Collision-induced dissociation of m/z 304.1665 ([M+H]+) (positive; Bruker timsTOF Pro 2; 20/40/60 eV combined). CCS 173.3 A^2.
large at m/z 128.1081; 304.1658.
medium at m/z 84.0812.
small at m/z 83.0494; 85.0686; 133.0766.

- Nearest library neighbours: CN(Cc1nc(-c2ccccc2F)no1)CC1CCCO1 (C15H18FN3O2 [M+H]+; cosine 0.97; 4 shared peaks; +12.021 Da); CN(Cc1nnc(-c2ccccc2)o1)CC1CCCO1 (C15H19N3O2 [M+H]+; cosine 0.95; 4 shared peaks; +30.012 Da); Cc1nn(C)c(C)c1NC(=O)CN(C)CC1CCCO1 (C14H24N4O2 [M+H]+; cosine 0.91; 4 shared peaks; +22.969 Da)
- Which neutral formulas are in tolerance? C11H24F3N3OS (0.0 ppm), C16H21N3O3 (+3.1 ppm), C16H24ClF2N (+8.9 ppm); 21 CHNOPSFCl formulas within 10 ppm
- Top-ranked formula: C16H21N3O3
- Which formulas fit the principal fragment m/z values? 128.1081 C7H14NO+; 84.0812 C5H10N+
- Deduced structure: CN(CC(=O)N1CC(=O)Nc2ccccc21)CC1CCCO1
